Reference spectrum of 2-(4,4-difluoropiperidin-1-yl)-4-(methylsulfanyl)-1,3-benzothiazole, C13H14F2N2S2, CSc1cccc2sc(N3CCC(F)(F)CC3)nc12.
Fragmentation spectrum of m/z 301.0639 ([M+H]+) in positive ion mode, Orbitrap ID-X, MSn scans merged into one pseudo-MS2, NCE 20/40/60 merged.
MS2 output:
123.014 (88), 135.014 (120), 166.986 (280), 189.048 (182), 193.997 (275), 209.020 (653), 221.020 (256), 301.064 (999)
